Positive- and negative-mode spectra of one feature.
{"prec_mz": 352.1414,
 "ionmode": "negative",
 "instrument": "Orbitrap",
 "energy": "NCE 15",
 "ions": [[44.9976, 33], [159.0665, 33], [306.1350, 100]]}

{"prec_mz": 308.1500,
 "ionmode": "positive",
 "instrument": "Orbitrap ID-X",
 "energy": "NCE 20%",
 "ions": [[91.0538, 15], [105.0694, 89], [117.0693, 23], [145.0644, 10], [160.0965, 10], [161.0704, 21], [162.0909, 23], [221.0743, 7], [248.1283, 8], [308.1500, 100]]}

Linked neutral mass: 307.1432 from 352.1414 as [M+HCOO]-, 307.1427 from 308.1500 as [M+H]+
Formula	C17H17N5O
Fragments	from the [M+HCOO]- precursor, 306.1350 C17H16N5O-
Smiles	CC(NC(=O)Cn1nnc(-c2ccccc2)n1)c1ccccc1
Name	N-(1-phenylethyl)-2-(5-phenyl-2H-tetraazol-2-yl)acetamide
